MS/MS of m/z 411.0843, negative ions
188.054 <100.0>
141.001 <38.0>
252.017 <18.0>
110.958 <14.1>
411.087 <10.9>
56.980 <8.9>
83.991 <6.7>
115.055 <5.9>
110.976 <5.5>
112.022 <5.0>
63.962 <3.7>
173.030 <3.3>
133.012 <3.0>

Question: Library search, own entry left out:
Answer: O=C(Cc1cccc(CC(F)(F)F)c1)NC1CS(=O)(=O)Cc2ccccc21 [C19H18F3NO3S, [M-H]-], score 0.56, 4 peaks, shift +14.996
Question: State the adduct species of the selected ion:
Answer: [M-H]-
Question: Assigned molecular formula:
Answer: C21H20N2O3S2
Question: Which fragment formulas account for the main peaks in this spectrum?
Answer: 252.017 C11H10NO2S2-, 188.054 C11H10NS-, 141.001 C6H5O2S-, 115.055 C9H7-, 112.022 C5H6NS-
Question: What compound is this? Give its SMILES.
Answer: CN(c1ccsc1C(=O)Nc1ccc2c(c1)CCC2)S(=O)(=O)c1ccccc1
Question: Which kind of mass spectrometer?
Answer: Orbitrap ID-X
Question: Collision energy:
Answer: NCE 20/30/60 merged
